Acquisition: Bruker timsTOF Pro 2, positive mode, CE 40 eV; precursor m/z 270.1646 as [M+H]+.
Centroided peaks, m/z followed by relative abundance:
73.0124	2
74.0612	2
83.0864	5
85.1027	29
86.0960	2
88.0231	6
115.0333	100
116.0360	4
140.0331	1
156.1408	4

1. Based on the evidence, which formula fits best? C13H23N3OS
2. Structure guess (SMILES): CCc1nnc(C(=O)N(CC)CC(CC)CC)s1
